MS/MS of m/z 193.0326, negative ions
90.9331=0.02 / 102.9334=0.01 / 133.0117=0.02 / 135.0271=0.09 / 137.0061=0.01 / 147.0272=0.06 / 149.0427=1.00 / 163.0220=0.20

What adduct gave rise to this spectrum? [M-H]-
exact_mass_neutral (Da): 194.0402
Formulas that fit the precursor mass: C10H10O2S (-1.4 ppm), C8H4F2N4 (-2.7 ppm), C5H11ClN4S (+3.0 ppm), C7H8F2O4 (+4.2 ppm)
Anyone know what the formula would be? C10H10O2S
Functional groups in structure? carboxylic acid, thioether, benzene ring
What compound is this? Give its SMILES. C1CSc2ccccc2C1C(=O)O
Best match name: Thiochroman-4-carboxylic Acid
MS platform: Orbitrap ID-X
Collision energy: 20% (normalized)
